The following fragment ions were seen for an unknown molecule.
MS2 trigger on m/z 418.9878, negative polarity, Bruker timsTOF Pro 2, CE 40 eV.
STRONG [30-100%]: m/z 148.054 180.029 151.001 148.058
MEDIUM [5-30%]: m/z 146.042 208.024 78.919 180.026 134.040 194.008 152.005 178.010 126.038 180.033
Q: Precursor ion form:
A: [M-H]-
Q: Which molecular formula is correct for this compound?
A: C18H14BrFN2O2S
Q: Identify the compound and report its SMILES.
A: Cc1cc(NC(=O)Cn2c(-c3ccc(F)cc3)csc2=O)ccc1Br
